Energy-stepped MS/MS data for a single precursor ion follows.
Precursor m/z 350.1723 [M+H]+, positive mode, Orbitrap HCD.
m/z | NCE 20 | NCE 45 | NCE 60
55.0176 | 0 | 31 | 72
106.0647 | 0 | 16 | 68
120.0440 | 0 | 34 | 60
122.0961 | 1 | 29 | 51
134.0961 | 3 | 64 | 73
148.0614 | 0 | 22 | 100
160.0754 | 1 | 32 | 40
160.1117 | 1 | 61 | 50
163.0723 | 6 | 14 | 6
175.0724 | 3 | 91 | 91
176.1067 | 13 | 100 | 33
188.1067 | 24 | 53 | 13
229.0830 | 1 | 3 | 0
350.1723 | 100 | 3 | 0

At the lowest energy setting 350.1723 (C18H20N7O+) is the base peak; at the highest, 148.0614 (C6H6N5+) is.
{"fragments": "188.1067 C12H14NO+, 176.1067 C11H14NO+, 175.0724 C7H7N6+, 163.0723 C6H7N6+, 160.1117 C11H14N+, 160.0754 C10H10NO+, 148.0614 C6H6N5+, 134.0961 C9H12N+", "formula": "C18H19N7O", "smiles": "CCN(C(=O)C1CN(c2cc(-n3cncn3)ncn2)C1)c1ccccc1"}
